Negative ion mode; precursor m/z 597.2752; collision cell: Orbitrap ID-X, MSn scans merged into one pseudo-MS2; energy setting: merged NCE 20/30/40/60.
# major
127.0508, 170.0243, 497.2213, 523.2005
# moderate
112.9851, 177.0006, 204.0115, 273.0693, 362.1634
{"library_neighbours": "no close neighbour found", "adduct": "[M-H]-", "formula": "C31H42N4O6S", "neutral_losses": "C5H8O2 (a Boc group, as isobutene + CO2) to 497.2213", "rdbe": "13", "name": "cIAP1 ligand 1", "smiles": "CC(C(=O)NC(C(=O)N1CCCC1c1nc(C(=O)c2cccc(O)c2)cs1)C1CCCCC1)N(C)C(=O)OC(C)(C)C"}
